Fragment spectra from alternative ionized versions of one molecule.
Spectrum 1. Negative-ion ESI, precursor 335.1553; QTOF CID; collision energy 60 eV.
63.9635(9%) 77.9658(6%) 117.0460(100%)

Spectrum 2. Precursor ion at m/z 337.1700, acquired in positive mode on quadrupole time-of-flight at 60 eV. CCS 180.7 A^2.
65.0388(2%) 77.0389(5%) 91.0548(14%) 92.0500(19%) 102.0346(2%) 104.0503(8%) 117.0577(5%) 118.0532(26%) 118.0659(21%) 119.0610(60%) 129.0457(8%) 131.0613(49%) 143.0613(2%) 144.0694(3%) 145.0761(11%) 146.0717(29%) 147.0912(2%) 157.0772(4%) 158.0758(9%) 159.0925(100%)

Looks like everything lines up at 336.1626 from 335.1553 as [M-H]-, 336.1627 from 337.1700 as [M+H]+ neutral.
{"formula": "C16H24N4O2S", "fragments": "from the [M-H]- precursor, 117.0460 C7H5N2-; 77.9658 NO2S-; 63.9635 O2S-", "smiles": "CCn1c(CNS(=O)(=O)N(C)C(C)C2CC2)nc2ccccc21"}
